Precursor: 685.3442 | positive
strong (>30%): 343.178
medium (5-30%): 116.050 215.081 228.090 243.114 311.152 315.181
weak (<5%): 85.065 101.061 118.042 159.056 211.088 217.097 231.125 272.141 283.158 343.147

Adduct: [2M+H]+
Neutral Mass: 342.1692
Formula: C18H22N4O3
Fragments: 343.178 C18H23N4O3+, 311.152 C17H19N4O2+, 243.114 C14H15N2O2+
Rdbe: 10
Smiles: COC1(c2noc(-c3ccc(CN4CCNC(=O)C4)cc3)n2)CCC1
Instrument: Bruker timsTOF Pro 2
Collision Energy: 20/40/60 eV combined
Ccs: 258.7
